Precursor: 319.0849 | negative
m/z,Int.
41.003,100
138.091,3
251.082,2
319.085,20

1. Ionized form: [M-H]-
2. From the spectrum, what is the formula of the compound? C16H17ClN2O3
3. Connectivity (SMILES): CC1(NC(=O)c2cc(-c3cccc(Cl)c3)no2)CCOCC1
4. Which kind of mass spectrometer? Orbitrap ID-X
5. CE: NCE 20/30/60 merged
